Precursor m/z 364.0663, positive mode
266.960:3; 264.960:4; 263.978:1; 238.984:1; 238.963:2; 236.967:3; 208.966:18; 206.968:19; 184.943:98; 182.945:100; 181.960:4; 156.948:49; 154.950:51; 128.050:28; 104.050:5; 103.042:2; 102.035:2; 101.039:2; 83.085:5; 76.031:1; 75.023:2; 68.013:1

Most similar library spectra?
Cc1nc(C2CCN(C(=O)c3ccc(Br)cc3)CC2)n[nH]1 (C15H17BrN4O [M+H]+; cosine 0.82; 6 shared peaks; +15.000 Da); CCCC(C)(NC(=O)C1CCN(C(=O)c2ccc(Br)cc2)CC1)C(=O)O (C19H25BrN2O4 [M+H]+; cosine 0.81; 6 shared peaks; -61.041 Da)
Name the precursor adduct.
[M+H]+
Formula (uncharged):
C16H18BrN3O2
Give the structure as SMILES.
O=C(Cc1noc(-c2ccccc2Br)n1)NC1CCCCC1
MS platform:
Bruker timsTOF Pro 2
Collision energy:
60 eV
Collision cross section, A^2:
179.4
